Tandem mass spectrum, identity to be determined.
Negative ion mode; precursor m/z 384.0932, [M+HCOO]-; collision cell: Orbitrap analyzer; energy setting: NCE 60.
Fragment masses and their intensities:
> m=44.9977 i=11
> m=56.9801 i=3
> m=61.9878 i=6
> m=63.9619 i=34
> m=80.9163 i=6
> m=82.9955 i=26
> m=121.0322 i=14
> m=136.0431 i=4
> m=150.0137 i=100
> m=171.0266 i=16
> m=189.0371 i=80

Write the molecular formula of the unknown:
C16H21NO3S2
What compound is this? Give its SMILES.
c1cc(CNS(=O)(=O)CC(C)C)sc1C(O)c1ccccc1
